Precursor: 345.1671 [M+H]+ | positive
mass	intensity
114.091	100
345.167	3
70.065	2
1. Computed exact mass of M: 344.1597
2. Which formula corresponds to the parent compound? C16H20N6O3
3. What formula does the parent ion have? C16H21N6O3+
4. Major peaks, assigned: 114.091 C6H12NO+
5. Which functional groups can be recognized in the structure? amide; tertiary amine; pyridine; morpholine; pyrazole
6. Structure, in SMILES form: NC(=O)c1ccc(C(=O)Nc2cnn(CCN3CCOCC3)c2)nc1
7. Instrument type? Orbitrap ID-X
8. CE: NCE 30%
